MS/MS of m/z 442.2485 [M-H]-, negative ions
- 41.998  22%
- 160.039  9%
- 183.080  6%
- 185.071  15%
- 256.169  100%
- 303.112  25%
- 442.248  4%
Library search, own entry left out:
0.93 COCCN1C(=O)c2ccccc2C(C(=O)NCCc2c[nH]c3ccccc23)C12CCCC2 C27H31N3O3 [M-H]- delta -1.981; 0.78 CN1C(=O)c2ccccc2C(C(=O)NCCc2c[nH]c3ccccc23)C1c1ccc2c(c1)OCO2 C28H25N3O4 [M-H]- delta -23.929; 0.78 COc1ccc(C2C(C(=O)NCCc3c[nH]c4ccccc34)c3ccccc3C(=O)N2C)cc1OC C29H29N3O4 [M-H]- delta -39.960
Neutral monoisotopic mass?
443.2573
Formula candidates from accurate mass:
C21H30FN9O (+0.1 ppm), C23H33F4N3O (-0.4 ppm), C21H38N3O5P (+2.0 ppm), C28H33N3O2 (-3.4 ppm), C17H38FN5O5S (-4.5 ppm); 40 CHNOPSFCl formulas within 5 ppm
Proposed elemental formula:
C28H33N3O2
Any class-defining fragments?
41.998 = cyanate
Elucidated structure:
CCCCN1C(=O)c2ccccc2C(C(=O)NCCc2c[nH]c3ccccc23)C12CCCC2
Name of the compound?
EiM08-30567
Instrument:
Orbitrap ID-X
Collision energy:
NCE 30
